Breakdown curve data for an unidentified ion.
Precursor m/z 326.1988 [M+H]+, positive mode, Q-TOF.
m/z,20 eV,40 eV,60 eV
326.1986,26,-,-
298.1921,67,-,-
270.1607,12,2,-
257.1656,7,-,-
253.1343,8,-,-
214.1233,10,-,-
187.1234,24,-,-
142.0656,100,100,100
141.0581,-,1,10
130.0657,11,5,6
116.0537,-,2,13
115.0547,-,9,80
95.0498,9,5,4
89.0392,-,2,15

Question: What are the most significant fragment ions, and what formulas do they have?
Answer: 142.0656 C10H8N+; 141.0581 C10H7N+; 130.0657 C9H8N+; 89.0392 C7H5+
Question: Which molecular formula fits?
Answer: C18H23N5O
Question: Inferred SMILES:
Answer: CN(C)Cc1cn(-c2ccc(CNC(=O)C=C3CCC3)cc2)nn1
Question: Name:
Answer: 2-cyclobutylidene-N-[(4-{4-[(dimethylamino)methyl]-1H-1,2,3-triazol-1-yl}phenyl)methyl]acetamide
